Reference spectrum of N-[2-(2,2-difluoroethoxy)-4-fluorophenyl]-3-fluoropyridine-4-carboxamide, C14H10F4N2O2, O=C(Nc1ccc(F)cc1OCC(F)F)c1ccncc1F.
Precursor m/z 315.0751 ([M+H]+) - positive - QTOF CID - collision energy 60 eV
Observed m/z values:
strong (>30%): 97.033 [C5H4FN+]
medium (5-30%): 202.054 [C11H7FN2O+]
weak (<5%): 70.022 71.030 78.034 [C5H4N+] 96.025 [C5H3FN+] 221.052 [C11H7F2N2O+]
